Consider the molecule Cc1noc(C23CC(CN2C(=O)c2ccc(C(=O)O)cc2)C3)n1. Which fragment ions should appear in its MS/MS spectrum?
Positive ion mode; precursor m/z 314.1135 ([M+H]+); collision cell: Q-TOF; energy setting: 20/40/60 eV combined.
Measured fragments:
mz, int, annotation
65.039, 78, C5H5+
93.034, 60, C6H5O+
121.029, 241, C7H5O2+
149.024, 999, C8H5O3+
149.072, 68, C8H9N2O+
314.114, 157, C16H16N3O4+
CCS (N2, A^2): 173.3
